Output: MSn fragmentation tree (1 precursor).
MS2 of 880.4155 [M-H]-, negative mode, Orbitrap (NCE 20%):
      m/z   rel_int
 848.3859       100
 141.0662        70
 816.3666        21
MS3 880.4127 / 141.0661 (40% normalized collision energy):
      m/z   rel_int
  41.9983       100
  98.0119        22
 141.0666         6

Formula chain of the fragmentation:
C49H54N9O7-, minus C43H45N7O5 gives C6H9N2O2-
What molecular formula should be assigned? C49H55N9O7. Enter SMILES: COC(=O)NC(C(=O)N1CCCC1c1ncc(-c2ccc3c(c2)OC(c2ccccc2)n2c-3cc3cc(-c4cnc(C5CCCN5C(=O)C(NC(=O)OC)C(C)C)[nH]4)ccc32)[nH]1)C(C)C. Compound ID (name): Elbasvir.
